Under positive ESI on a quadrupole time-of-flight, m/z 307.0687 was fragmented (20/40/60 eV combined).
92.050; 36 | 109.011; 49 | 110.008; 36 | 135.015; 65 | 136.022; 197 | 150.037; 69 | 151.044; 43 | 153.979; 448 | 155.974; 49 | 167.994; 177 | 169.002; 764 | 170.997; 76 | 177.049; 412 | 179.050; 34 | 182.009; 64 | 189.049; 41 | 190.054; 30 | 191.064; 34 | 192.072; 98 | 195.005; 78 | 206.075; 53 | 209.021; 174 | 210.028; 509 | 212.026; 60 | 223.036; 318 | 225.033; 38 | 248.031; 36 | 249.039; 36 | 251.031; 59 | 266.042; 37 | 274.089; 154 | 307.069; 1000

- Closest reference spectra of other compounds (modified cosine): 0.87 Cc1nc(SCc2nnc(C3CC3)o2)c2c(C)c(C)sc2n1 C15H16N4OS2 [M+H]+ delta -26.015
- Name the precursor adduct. [M+H]+
- Formula: C13H14N4OS2
- Structure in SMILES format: Cc1nc(SCc2nnc(C)o2)c2c(C)c(C)sc2n1
